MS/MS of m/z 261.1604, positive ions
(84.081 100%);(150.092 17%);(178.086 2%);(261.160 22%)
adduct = [M+H]+
formula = C15H20N2O2
fragments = 150.092 C9H12NO+, 84.081 C5H10N+
diagnostic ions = 84.081 = tetrahydropyridinium (piperidine type)
smiles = c12cccc(O)c1CCN(C(=O)C1CCCCN1)C2
instrument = Bruker timsTOF Pro 2
collision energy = 20 eV
ccs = 165.6
